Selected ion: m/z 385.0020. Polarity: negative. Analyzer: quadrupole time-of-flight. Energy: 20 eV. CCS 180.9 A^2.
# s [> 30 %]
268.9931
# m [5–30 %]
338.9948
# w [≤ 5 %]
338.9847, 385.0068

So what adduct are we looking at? [M+HCOO]-. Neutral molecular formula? C11H12BrF3N2O2. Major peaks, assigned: 338.9948 C11H11BrF3N2O2-; 268.9931 C10H10BrN2O2-. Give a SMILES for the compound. Cn1cc(Br)cc1C(=O)N1CCC(O)(C(F)(F)F)C1.
